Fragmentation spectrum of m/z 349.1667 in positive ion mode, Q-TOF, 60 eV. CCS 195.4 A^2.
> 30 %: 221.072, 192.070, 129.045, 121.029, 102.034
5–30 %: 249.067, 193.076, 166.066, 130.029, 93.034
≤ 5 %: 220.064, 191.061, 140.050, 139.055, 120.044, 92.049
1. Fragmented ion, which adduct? [M+H]+
2. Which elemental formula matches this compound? C20H20N4O2
3. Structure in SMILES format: CNC1CCN(C(=O)c2ccc(-n3cnc4ccccc4c3=O)cc2)C1
